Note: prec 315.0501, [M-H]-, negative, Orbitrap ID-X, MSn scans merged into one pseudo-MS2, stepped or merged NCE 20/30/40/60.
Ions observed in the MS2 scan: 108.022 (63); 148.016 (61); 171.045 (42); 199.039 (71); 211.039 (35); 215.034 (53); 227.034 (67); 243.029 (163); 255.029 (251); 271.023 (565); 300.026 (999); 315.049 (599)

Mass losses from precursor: CH3 (a methyl radical) to 300.026
What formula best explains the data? C16H12O7
What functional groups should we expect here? phenol; methoxy; benzene ring
Which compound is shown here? 3-O-Methylquercetin
SMILES: Oc1cc(-c2oc3cc(O)cc(O)c3c(=O)c2OC)ccc1O
Source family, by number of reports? Asteraceae
